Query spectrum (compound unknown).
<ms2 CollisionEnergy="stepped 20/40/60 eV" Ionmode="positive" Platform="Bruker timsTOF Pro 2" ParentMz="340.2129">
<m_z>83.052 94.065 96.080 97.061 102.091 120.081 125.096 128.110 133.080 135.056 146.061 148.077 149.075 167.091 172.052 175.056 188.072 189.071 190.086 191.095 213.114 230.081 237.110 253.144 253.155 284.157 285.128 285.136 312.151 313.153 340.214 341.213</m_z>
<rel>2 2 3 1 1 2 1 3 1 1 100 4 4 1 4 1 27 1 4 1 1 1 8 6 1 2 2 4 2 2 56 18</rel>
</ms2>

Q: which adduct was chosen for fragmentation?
[M+H]+
Assigned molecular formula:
C19H25N5O
Substructures:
methoxy, tertiary amine, aniline nitrogen, pyridine, pyrrolidine, pyrimidine
Which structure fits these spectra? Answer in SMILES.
COCCN1CCC(Nc2nc(-c3cccnc3)nc3c2CCC3)C1
